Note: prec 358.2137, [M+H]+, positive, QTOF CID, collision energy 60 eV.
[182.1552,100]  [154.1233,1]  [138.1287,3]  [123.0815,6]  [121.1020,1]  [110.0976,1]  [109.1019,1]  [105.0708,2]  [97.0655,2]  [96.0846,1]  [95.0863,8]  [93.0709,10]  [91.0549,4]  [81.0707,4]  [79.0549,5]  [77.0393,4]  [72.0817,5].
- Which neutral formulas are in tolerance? C17H28FN3O4 (+0.1 ppm), C13H33ClN5O2P (+1.1 ppm), C11H29FN7O3P (+3.0 ppm), C20H27N3O3 (+3.3 ppm), C16H31F3NO2P (+5.5 ppm); 40 CHNOPSFCl formulas within 10 ppm
- What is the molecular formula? C20H27N3O3
- Interpreted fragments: 182.1552 C11H20NO+, 95.0863 C7H11+, 93.0709 C7H9+
- Any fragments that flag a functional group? 77.0393 = phenyl
- Structure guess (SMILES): C12(CCCN(C(C)C(=O)N3CC(=O)Nc4ccccc43)C1)CCOCC2
